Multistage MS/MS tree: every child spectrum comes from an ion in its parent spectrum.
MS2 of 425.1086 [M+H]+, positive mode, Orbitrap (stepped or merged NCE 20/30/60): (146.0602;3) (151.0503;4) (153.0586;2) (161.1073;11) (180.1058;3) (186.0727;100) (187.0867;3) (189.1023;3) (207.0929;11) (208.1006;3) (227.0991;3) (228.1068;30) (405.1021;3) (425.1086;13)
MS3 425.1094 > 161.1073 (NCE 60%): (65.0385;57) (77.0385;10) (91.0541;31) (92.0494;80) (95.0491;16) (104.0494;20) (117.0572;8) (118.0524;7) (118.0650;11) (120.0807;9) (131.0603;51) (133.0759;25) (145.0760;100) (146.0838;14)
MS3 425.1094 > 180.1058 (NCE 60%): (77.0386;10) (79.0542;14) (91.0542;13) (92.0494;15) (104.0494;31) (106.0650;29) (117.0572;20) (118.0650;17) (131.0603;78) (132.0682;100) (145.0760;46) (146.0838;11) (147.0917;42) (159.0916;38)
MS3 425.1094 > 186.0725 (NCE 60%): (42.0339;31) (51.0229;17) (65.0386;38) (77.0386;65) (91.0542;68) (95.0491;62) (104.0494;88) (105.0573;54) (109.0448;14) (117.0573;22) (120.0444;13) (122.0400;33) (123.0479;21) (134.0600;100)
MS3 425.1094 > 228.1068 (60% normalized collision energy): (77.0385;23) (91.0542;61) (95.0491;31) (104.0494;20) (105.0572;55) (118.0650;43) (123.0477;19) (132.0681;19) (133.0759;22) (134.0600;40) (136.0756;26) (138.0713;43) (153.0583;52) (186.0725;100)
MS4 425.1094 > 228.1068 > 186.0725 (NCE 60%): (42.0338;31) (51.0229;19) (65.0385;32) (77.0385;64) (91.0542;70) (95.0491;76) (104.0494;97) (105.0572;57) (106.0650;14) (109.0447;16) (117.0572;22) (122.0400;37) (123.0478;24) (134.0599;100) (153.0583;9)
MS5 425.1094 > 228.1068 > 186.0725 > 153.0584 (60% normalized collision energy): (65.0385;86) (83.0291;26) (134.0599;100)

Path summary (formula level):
C18H19F2N4O4S+ -(C8H6F2N2O4S)-> C10H13N2+
C18H19F2N4O4S+ -(C9H9N3O3S)-> C9H10F2NO+
Top-ranked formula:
C18H18F2N4O4S
Canonical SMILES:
O=c1[nH]c2ccc(S(=O)(=O)N3CCN(c4ccccc4OC(F)F)CC3)cc2[nH]1
